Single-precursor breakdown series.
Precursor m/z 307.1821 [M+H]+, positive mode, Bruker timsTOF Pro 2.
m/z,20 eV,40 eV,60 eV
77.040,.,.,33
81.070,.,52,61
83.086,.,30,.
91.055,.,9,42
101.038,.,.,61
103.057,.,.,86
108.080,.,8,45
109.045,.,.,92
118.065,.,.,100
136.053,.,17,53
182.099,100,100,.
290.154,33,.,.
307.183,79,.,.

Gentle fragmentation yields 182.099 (C10H13FNO+) as the main ion, while stronger fragmentation makes 118.065 (C8H8N+) the main ion.
FRAGMENTS	290.154 C17H21FNO2+; 182.099 C10H13FNO+; 118.065 C8H8N+; 109.045 C7H6F+; 108.080 C7H10N+; 101.038 C8H5+; 83.086 C6H11+; 81.070 C6H9+
FORMULA	C17H23FN2O2
NAME	3-[2-(3-fluorophenyl)morpholine-4-carbonyl]cyclohexan-1-amine
SMILES	NC1CCCC(C(=O)N2CCOC(c3cccc(F)c3)C2)C1
